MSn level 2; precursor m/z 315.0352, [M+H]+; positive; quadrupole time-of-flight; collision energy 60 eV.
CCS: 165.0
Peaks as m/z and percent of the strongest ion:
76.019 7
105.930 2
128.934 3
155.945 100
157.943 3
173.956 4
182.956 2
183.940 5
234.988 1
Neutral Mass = 314.0266
Formula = C12H15BrN2O3
Fragments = 183.940 C6H3BrNO+; 155.945 C5H3BrN+; 76.019 C5H2N+
Smiles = CCC(C)C(NC(=O)c1ccc(Br)cn1)C(=O)O
